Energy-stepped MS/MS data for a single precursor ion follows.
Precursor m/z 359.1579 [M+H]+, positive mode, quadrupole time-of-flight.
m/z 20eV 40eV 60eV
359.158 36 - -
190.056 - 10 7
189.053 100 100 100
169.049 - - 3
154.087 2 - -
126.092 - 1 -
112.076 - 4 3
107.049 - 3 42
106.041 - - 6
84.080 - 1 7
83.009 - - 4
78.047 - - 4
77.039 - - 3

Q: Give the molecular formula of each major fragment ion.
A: 189.053 C9H8F3O+, 107.049 C7H7O+
Q: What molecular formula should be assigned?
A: C17H21F3N2O3
Q: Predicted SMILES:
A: CC(=O)N1CCC(C(=O)NCc2ccc(OCC(F)(F)F)cc2)CC1
